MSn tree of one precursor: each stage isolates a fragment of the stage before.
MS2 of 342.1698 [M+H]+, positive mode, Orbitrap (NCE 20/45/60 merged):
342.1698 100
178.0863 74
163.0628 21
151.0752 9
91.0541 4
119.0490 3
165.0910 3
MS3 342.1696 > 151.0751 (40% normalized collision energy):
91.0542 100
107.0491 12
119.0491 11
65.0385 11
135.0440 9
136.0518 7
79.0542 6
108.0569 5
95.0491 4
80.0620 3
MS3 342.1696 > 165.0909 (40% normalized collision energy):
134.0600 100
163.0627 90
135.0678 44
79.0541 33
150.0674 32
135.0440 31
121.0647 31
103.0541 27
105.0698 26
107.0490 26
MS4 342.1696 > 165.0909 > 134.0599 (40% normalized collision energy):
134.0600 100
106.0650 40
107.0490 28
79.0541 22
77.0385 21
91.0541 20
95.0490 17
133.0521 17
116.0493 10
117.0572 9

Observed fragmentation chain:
C20H24NO4+ -(C11H13NO2)-> C9H11O2+
C20H24NO4+ -(C10H11NO2)-> C10H13O2+
Question: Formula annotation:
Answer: C20H23NO4
Question: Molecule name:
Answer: (+)-Corypalmine
Question: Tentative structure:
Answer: C1Cc2cc(O)c(OC)cc2C2Cc3ccc(OC)c(OC)c3CN12
Question: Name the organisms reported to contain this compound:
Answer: Annona leptopetala, Guatteria friesiana, Corydalis turtschaninovii, among others
